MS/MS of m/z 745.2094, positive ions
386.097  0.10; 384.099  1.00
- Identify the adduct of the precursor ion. [2M+Na]+
- Anyone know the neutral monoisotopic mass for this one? 361.1096
- Which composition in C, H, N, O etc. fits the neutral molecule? C17H19N3O4S
- MS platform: Bruker timsTOF Pro 2
- CE: 20 eV
- Collision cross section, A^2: 271.5
